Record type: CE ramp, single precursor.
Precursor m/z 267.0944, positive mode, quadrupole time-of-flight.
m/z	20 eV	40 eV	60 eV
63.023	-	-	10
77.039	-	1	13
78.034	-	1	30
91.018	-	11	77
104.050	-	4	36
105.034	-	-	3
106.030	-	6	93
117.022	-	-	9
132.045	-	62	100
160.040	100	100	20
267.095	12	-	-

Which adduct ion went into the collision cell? [M+H]+
Write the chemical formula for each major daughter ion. 160.040 C9H6NO2+; 104.050 C4H7FNO+
Formula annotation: C13H12F2N2O2
Candidate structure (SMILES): c12cccc(C(=O)N3CC(F)C(F)C3)c1nc(C)o2
